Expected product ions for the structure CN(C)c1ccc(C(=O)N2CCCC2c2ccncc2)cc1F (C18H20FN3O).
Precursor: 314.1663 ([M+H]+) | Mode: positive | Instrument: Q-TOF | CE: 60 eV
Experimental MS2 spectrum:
mz_array = [77.039, 91.055, 95.029, 97.045, 109.045, 110.052, 117.058, 118.066, 122.041, 123.048, 138.072, 166.067]
intensity_array = [17, 31, 12, 26, 44, 22, 20, 28, 23, 71, 61, 100]
ann = ["C6H5+", "C7H7+", "C6H4F+", "C6H6F+", "C7H6F+", "", "C8H7N+", "", "C7H5FN+", "C7H6FN+", "C8H9FN+", "C9H9FNO+"]
Ion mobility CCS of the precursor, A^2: 182.7
